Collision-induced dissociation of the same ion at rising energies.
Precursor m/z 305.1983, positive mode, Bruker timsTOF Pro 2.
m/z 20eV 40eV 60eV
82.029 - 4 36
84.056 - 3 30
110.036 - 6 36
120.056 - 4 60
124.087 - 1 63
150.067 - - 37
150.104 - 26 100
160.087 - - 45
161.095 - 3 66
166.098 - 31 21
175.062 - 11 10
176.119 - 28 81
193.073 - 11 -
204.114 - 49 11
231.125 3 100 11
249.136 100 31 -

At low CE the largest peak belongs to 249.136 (C12H17N4O2+); by high CE, 150.104 (C8H12N3+) is largest.
adduct	[M+H]+
fragments	249.136 C12H17N4O2+, 231.125 C12H15N4O+, 204.114 C11H14N3O+, 193.073 C8H9N4O2+, 176.119 C10H14N3+, 175.062 C8H7N4O+, 166.098 C8H12N3O+, 150.104 C8H12N3+
formula	C16H24N4O2
smiles	Cc1cnoc1C(=O)Nc1cc(C(C)(C)C)nn1C(C)(C)C
